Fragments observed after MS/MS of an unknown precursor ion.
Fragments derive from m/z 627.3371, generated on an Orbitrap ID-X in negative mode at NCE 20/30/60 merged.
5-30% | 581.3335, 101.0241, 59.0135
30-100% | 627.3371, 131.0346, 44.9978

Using [M+HCOO]-, the arithmetic 627.3371 - 44.9982 gives 582.3389 Da for M.
Mass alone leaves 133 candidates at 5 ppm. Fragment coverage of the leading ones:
C20H43F5N10O4 0.0 ppm, 95%
C28H42N10O4 -0.3 ppm, 95%
C31H50O10 -2.6 ppm, 95%
Parsimony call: C31H50O10 (-2.6 ppm, RDBE 7) beats C28H42N10O4, which covers the fragments equally but needs more heteroatom kinds.
Working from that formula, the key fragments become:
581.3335 C31H49O10-, loss of formic acid from the adduct (CH2O2)
131.0346 C5H7O4-, loss of C27H44O8
101.0241 C4H5O3-, loss of C28H46O9
59.0135 C2H3O2-, loss of C30H48O10; acetate or sugar cross-ring ion
44.9978 CHO2-, loss of C31H50O10
Proposed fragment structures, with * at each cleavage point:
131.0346 *C1OC(CO)C(O)C1O
101.0241 *C1OC(*)C(O)C1O
What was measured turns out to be C=CC1(C)C=C2CCC3C(C)(C)C(OC4OC(CO)C(O)C4O)CCC3(C)C2CC1OC1OC(C)C(O)C(O)C1O, i.e. C31H50O10.
Into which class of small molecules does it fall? Lipids and lipid-like molecules > Prenol lipids > Terpene glycosides
